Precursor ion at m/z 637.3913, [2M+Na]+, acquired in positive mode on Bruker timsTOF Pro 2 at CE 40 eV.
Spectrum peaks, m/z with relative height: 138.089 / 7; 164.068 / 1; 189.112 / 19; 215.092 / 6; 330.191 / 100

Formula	C15H25N5O2
Fragments	330.191 C15H25N5NaO2+; 215.092 C11H11N4O+; 138.089 C6H13NNaO+
Rdbe	6
Smiles	O=C(NCCC1(O)CCC1)NCc1cc(C)nc(N(C)C)n1
